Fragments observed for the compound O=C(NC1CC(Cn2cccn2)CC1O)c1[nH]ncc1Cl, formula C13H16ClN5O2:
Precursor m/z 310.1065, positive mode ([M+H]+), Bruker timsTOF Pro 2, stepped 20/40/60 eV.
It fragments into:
69.0458;5 [C3H5N2+] 77.0396;15 [C6H5+] 79.0553;21 [C6H7+] 96.0818;43 [C6H10N+] 97.0656;9 [C6H9O+] 128.9861;89 [C4H2ClN2O+] 146.0124;8 [C4H5ClN3O+] 147.0923;20 [C9H11N2+] 224.0599;37 [C10H11ClN3O+] 242.0697;28 [C10H13ClN3O2+] 292.0968;100 [C13H15ClN5O+] 310.1077;53 [C13H17ClN5O2+]
Ion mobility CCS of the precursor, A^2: 167.1
